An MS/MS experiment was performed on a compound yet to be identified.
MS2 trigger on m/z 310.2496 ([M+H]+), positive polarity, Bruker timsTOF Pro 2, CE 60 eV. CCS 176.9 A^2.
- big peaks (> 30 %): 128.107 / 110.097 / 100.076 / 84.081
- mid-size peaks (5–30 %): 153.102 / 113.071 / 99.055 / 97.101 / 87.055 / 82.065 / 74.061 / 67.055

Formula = C17H31N3O2
Smiles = O=C1NCCN1C1CCCN(CCOC2CCCCCC2)C1
